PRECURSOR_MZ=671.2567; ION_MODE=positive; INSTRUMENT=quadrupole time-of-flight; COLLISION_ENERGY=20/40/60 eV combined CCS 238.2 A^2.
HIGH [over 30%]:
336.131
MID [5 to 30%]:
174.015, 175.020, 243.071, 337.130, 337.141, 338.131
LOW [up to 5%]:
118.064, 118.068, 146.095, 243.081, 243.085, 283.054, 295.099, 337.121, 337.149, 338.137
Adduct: [2M+H]+
Neutral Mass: 335.1245
Formula: C17H16F3N3O
Rdbe: 10
Smiles: O=C(c1ncccc1C(F)(F)F)N1CCC(Nc2ccccc2)C1
Name: N-phenyl-1-[3-(trifluoromethyl)pyridine-2-carbonyl]pyrrolidin-3-amine
